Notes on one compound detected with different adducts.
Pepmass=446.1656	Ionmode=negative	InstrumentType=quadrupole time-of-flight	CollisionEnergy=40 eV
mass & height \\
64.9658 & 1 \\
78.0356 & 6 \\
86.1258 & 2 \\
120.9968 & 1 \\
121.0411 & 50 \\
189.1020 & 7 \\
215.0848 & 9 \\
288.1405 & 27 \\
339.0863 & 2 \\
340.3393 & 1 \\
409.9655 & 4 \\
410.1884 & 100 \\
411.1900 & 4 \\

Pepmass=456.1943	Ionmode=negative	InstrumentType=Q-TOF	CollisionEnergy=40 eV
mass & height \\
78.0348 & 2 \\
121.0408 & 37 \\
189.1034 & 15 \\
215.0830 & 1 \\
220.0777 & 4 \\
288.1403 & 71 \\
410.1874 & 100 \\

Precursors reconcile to 411.1962 from 446.1656 as [M+Cl]-, 411.1961 from 456.1943 as [M+HCOO]-.
formula: C23H26FN3O3
fragments: from the [M+HCOO]- precursor, 410.1874 C23H25FN3O3-, 288.1403 C17H19FNO2-, 220.0777 C12H11FNO2-, 189.1034 C11H13N2O-, 121.0408 C6H5N2O-
smiles: c1ccc(C(=O)N2CCC(C(=O)NC3(c4ccc(F)cc4)CCOCC3)CC2)cn1
